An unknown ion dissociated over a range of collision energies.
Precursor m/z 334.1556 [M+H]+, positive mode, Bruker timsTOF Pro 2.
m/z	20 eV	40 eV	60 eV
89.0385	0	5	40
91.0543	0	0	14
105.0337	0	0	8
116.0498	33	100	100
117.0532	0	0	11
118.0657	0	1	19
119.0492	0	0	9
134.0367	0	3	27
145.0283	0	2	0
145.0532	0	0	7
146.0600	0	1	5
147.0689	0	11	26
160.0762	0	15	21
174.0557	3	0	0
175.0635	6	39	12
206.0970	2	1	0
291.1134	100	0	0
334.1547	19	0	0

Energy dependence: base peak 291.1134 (C18H15N2O2+) at low CE -> 116.0498 (C8H6N+) at high CE.
Question: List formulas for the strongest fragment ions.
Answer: 291.1134 C18H15N2O2+; 175.0635 C10H9NO2+; 160.0762 C10H10NO+; 147.0689 C9H9NO+; 118.0657 C8H8N+; 116.0498 C8H6N+; 91.0543 C7H7+; 89.0385 C7H5+
Question: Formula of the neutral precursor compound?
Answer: C20H19N3O2
Question: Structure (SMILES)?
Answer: C(#N)c1cccc(CN(C)C(=O)C2CN(C)C(=O)c3ccccc32)c1
